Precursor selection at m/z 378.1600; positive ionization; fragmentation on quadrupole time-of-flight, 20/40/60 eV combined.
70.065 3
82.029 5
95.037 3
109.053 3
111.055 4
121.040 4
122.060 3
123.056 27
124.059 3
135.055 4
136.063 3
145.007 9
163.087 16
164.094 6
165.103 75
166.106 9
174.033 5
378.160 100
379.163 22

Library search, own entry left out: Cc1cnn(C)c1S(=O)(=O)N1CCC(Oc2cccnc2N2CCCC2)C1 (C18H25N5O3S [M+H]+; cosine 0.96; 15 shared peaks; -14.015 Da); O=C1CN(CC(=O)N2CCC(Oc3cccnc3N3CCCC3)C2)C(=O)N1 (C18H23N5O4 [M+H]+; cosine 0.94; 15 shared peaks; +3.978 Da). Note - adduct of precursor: [M+H]+. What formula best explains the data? C17H23N5O3S. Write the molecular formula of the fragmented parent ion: C17H24N5O3S+. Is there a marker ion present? 70.065 = pyrrolinium (proline/pyrrolidine immonium). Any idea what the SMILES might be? Cn1cnc(S(=O)(=O)N2CCC(Oc3cccnc3N3CCCC3)C2)c1.
